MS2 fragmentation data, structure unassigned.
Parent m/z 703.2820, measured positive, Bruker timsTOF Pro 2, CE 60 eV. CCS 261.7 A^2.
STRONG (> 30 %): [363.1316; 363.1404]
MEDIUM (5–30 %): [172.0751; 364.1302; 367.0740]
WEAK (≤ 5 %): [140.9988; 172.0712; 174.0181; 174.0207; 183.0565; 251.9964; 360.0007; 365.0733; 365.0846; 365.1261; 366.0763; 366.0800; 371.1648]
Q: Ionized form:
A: [2M+Na]+
Q: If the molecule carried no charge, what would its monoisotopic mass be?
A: 340.1457
Q: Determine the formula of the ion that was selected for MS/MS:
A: C32H48N4NaO8S2+
Q: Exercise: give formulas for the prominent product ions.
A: 174.0207 C4H9NNaO3S+; 140.9988 C4H6NaO2S+
Q: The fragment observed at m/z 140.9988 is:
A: C4H6NaO2S+
Q: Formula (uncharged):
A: C16H24N2O4S
Q: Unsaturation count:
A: 6
Q: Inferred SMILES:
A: CCOc1ccccc1N1CCN(C(=O)C(C)S(C)(=O)=O)CC1
